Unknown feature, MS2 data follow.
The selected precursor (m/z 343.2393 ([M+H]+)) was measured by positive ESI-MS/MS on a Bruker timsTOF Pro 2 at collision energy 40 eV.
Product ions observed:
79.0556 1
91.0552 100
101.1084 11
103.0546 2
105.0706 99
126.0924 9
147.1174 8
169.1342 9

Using [M+H]+, the arithmetic 343.2393 - 1.0073 gives 342.2320 Da for M.
Of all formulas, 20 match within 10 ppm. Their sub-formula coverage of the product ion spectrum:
C18H31FN2O3 +0.4 ppm, 99%
C21H30N2O2 +3.8 ppm, 100%
C18H34N2O2S -6.1 ppm, 99%
C14H27FN8O +8.3 ppm, 100%
Coverage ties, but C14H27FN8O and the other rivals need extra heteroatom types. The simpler C21H30N2O2 is right (+3.8 ppm; RDBE 8).
Explaining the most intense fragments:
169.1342 C9H17N2O+, loss of C12H14O
147.1174 C11H15+, loss of C10H16N2O2
126.0924 C7H12NO+, loss of C14H19NO
101.1084 C5H13N2+, loss of C16H18O2
Fragment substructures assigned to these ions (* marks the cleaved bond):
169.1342 *N1CCCN(C(=O)C2CC2)CC1
147.1174 *C(CC)(CC)c1ccccc1
101.1084 *N1CCCN(*)CC1
Solution: 1-(4-cyclopropanecarbonyl-1,4-diazepan-1-yl)-2-ethyl-2-phenylbutan-1-one (C21H30N2O2), SMILES CCC(CC)(C(=O)N1CCCN(C(=O)C2CC2)CC1)c1ccccc1.
